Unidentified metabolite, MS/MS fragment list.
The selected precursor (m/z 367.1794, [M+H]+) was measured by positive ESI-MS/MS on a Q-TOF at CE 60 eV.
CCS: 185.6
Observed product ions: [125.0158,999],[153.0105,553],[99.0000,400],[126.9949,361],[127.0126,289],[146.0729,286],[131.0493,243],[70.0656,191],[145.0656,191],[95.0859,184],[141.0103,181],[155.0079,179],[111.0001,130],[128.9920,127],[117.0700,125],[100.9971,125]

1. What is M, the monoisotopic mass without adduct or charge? 366.1710
2. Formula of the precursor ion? C19H28ClN2O3+
3. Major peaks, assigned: 153.0105 C8H6ClO+, 145.0656 C10H9O+, 131.0493 C9H7O+, 126.9949 C6H4ClO+, 125.0158 C7H6Cl+, 99.0000 C5H4Cl+, 95.0859 C7H11+, 70.0656 C4H8N+
4. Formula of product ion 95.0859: C7H11+
5. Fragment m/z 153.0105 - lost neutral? C11H22N2O2
6. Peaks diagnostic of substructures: 125.0158 = chlorobenzyl, 70.0656 = pyrrolinium (proline/pyrrolidine immonium)
7. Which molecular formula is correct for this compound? C19H27ClN2O3
8. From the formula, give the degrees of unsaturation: 7
9. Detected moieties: methoxy; urea; benzene ring; pyrrolidine; aryl chloride
10. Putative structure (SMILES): COCCC1(CNC(=O)N2CCC(Oc3ccccc3Cl)C2)CCC1
